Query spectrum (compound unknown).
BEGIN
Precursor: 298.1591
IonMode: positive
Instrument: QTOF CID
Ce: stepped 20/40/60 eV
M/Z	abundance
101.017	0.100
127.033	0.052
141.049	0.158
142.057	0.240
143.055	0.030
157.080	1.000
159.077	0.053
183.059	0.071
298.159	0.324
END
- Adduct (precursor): [M+H]+
- What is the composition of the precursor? C14H24N3O2S+
- Ion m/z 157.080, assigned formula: C7H13N2S+
- Empirical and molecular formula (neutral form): C14H23N3O2S
- Substructures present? alcohol; urea; thiazole
- SMILES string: CC(C)(C)c1cnc(NC(=O)NC2CC(O)C2(C)C)s1
